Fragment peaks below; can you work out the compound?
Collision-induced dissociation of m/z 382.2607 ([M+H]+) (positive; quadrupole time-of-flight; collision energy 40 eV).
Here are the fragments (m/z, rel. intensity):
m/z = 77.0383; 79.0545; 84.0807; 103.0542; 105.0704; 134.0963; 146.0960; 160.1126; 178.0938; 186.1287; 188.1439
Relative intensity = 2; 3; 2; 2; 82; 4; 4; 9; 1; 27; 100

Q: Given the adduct [M+H]+, what is the neutral mass? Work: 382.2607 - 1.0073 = 381.2534 Da.
Filtering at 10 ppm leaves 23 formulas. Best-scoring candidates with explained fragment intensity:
C22H31N5O +1.5 ppm, 99%
C19H32FN5O2 -1.5 ppm, 99%
C20H36N3O2P -2.9 ppm, 99%
C19H35N5OS -7.4 ppm, 99%
C22H36FNOS +8.5 ppm, 99%
Coverage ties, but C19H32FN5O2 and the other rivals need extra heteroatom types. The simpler C22H31N5O is right (+1.5 ppm; RDBE 10).
Diagnostic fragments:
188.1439 C13H18N+, loss of C9H14N4O
186.1287 C13H16N+, loss of C9H16N4O
160.1126 C11H14N+, loss of C11H18N4O
146.0960 C10H12N+, loss of C12H20N4O
134.0963 C9H12N+, loss of C13H20N4O
105.0704 C8H9+, loss of C14H23N5O
Final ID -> C1(NC2CCC(=O)NC2c2cnn(C)c2)CCN(CCc2ccccc2)CC1 | C22H31N5O
FYI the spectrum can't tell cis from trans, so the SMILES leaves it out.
